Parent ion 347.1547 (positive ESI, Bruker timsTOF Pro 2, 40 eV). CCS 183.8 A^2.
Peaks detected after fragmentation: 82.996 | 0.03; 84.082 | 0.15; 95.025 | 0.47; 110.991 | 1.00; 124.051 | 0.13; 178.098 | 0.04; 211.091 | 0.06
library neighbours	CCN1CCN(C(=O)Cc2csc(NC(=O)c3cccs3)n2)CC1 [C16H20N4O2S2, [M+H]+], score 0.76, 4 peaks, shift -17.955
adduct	[M+H]+
neutral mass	346.1463
formula	C17H22N4O2S
fragments	211.091 C10H15N2OS+; 124.051 C5H6N3O+; 110.991 C5H3OS+; 95.025 C4H3N2O+; 84.082 C5H10N+
diagnostic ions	84.082 = tetrahydropyridinium (piperidine type)
rdbe	9
smiles	CC(C)n1nccc1C(=O)N1CCC(NC(=O)c2ccsc2)CC1
